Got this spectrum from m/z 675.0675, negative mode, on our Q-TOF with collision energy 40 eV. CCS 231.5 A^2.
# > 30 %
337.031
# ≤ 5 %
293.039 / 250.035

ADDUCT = [2M-H]-
NEUTRAL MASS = 338.0373
PRECURSOR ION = C28H21F2N4O10S2-
FORMULA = C14H11FN2O5S
RDBE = 10
GROUPS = carboxylic acid, amide, aniline nitrogen, sulfonamide, benzene ring, aryl fluoride
SMILES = NC(=O)c1ccc(NS(=O)(=O)c2ccc(C(=O)O)cc2)c(F)c1
NAME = 4-[(4-carbamoyl-2-fluorophenyl)sulfamoyl]benzoic acid
